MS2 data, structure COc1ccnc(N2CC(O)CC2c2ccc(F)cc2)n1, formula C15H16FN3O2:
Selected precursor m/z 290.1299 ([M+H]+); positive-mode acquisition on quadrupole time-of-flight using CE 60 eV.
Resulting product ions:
strong (>30%): 148.0514 146.0530 127.0548 124.0509 110.0478 109.0405 81.0451
medium (5-30%): 145.0453 107.0610 106.0405 79.0294 70.0292
CCS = 162.5
